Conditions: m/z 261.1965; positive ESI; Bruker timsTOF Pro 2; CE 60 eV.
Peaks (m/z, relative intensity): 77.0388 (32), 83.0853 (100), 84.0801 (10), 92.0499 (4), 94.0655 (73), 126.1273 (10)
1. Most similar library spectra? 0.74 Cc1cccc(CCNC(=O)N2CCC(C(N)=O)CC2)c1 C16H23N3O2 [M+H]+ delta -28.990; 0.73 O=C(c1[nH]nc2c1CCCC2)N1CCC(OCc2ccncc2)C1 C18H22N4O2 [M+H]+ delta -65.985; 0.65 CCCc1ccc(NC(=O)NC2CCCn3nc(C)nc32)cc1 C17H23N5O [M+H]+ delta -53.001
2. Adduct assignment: [M+H]+
3. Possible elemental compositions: C16H24N2O (+1.4 ppm), C13H25FN2O2 (-3.0 ppm), C14H29O2P (-5.0 ppm), C15H29ClO (-5.6 ppm), C9H21FN8 (+7.3 ppm)
4. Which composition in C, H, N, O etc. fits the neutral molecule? C16H24N2O
5. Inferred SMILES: CN(CCC(=O)Nc1ccccc1)C1CCCCC1
